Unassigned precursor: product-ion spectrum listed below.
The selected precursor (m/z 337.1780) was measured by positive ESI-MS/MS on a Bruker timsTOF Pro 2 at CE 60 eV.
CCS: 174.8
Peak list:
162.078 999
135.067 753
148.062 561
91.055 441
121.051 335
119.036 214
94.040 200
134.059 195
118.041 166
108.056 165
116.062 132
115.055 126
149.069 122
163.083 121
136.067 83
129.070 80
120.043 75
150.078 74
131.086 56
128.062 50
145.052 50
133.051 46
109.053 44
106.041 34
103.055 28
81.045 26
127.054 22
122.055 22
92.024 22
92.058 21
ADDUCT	[M+H]+
FORMULA	C18H20N6O
GROUPS	amide, aniline nitrogen, benzene ring, imidazole, pyrimidine
SMILES	CN(CC(=O)NCC1CC1c1ccccc1)c1ncnc2nc[nH]c12
